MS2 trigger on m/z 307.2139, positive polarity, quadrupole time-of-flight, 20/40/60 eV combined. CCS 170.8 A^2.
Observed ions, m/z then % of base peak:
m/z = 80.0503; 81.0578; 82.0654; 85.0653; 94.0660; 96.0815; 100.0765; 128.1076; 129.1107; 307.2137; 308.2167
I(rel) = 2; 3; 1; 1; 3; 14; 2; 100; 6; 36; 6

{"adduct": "[M+H]+", "formula": "C16H26N4O2", "smiles": "CN(CC(=O)NCc1cccnc1)CC1CC(OC)CN1C", "name": "2-({[(2S,4S)-4-methoxy-1-methylpyrrolidin-2-yl]methyl}(methyl)amino)-N-[(pyridin-3-yl)methyl]acetamide"}
